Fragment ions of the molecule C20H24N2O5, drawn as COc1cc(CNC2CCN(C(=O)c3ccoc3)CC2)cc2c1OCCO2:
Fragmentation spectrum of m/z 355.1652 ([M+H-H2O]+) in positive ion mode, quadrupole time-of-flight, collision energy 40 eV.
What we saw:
Product m/z, RA, label
151.0762, 100, C9H11O2+
145.0655, 68, C10H9O+
121.0653, 46, C8H9O+
174.0921, 26, C11H12NO+
217.0976, 18, 
157.0655, 15, C11H9O+
91.0543, 8, C7H7+
133.0651, 7, C9H9O+
CCS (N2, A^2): 180.1
